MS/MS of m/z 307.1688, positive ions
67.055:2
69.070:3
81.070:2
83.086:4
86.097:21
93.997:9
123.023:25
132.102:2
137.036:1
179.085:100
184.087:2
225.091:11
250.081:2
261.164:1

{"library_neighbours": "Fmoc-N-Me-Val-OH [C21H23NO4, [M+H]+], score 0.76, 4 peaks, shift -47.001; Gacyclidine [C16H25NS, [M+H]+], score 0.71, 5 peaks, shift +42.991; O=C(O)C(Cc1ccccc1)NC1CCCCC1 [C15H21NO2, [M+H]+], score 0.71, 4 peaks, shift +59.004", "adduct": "[M+H]+", "formula": "C13H26N2O4S", "diagnostic_ions": "86.097 = leucine/isoleucine immonium", "smiles": "CCC(C)C(NS(=O)(=O)N(C)C1CCCCC1)C(=O)O", "instrument": "Bruker timsTOF Pro 2", "collision_energy": "stepped 20/40/60 eV", "ccs": "169.1"}
